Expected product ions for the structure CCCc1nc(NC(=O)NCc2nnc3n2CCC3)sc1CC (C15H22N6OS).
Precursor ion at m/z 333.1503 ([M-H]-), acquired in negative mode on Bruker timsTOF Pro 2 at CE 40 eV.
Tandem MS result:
111.004, 3; 126.026, 46; 127.034, 2; 140.042, 90; 142.070, 34; 169.081, 100
